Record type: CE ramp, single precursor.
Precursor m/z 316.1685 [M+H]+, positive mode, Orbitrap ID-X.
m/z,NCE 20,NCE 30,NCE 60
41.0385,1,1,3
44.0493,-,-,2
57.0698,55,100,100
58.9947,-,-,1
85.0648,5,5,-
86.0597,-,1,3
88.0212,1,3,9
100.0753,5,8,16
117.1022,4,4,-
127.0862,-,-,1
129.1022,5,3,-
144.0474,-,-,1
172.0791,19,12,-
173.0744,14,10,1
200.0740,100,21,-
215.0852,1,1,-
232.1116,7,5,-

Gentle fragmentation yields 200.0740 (C9H14NO2S+) as the main ion, while stronger fragmentation makes 57.0698 (C4H9+) the main ion.
What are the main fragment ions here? 200.0740 C9H14NO2S+, 173.0744 C7H13N2OS+, 172.0791 C8H14NOS+, 100.0753 C5H10NO+, 57.0698 C4H9+. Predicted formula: C14H25N3O3S. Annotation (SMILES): CC(=O)NCCCNC(=O)C1CSCN1C(=O)C(C)(C)C.
